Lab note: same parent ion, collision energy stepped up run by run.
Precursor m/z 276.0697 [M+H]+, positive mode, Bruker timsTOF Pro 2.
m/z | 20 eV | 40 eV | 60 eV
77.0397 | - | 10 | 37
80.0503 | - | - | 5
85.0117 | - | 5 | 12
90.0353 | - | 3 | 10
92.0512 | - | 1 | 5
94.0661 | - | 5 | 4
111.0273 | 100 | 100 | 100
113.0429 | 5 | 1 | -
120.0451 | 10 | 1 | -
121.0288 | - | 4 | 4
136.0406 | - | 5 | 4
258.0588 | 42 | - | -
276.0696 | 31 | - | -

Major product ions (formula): 258.0588 C14H12NO2S+; 120.0451 C7H6NO+; 111.0273 C6H7S+; 85.0117 C4H5S+; 77.0397 C6H5+
MolecularFormula: C14H13NO3S
Exam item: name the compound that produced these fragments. 3-[2-(thiophen-3-yl)propanamido]benzoic acid
Write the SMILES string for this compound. CC(C(=O)Nc1cccc(C(=O)O)c1)c1ccsc1
